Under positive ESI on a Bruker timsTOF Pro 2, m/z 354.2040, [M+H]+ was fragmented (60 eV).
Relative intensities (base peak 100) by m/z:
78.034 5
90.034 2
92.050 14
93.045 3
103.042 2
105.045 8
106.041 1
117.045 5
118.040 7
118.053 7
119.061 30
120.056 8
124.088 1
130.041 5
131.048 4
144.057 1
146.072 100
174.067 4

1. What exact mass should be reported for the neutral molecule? 353.1964
2. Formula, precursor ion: C18H24N7O+
3. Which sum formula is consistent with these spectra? C18H23N7O
4. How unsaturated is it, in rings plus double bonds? 11
5. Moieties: amide, pyridine, piperidine, pyrazole
6. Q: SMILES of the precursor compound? C(C)c1nc(C2CCN(C(=O)c3cc(C)nc4c3cnn4C)CC2)n[nH]1
